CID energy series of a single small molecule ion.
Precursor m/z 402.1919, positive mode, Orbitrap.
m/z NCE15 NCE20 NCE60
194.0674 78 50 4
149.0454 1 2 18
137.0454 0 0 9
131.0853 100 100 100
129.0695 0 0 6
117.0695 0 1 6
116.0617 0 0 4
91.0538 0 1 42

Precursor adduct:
[M+H]+
Exercise: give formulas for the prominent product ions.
194.0674 C7H8N5O2+; 149.0454 C6H5N4O+; 131.0853 C10H11+; 91.0538 C7H7+
Which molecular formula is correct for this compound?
C23H23N5O2
Deduced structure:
n1(CC(=O)NC(CCCc2ccccc2)c2ccccc2)ncc2c(=O)[nH]cnc21
